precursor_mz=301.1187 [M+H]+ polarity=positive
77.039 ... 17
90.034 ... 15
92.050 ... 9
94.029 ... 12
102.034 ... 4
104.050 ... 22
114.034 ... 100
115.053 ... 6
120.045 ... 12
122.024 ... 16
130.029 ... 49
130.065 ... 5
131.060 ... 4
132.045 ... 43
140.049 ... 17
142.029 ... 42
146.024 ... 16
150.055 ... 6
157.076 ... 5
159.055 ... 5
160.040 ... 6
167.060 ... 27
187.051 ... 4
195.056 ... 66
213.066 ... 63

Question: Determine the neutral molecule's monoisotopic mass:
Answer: 300.1110
Question: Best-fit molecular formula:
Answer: C16H16N2O4
Question: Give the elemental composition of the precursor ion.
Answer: C16H17N2O4+
Question: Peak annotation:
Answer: 213.066 C12H9N2O2+; 195.056 C12H7N2O+; 167.060 C11H7N2+; 146.024 C8H4NO2+; 132.045 C8H6NO+; 130.029 C8H4NO+; 104.050 C7H6N+; 77.039 C6H5+
Question: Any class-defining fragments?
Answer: 77.039 = phenyl
Question: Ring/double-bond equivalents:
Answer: 10
Question: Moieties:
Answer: ester; amide; methoxy; benzene ring
Question: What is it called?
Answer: methyl 2-(2-cyclobutyl-1,3-oxazole-4-amido)benzoate
Question: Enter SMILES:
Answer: o1cc(C(=O)Nc2ccccc2C(=O)OC)nc1C1CCC1
Question: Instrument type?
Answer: Bruker timsTOF Pro 2
Question: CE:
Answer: 60 eV
Question: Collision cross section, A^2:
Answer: 248.5
